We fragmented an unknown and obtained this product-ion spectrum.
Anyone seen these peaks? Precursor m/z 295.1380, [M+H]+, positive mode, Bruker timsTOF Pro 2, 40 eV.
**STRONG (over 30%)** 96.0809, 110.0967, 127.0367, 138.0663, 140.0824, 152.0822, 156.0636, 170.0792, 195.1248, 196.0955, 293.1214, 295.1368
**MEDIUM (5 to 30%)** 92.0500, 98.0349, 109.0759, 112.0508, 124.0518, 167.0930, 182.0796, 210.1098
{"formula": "C11H17F3N4O2", "name": "5-{1-[2-(2,2,2-trifluoroethoxy)ethyl]piperidin-3-yl}-2,3-dihydro-1H-1,2,4-triazol-3-one", "smiles": "O=c1nc(C2CCCN(CCOCC(F)(F)F)C2)[nH][nH]1"}
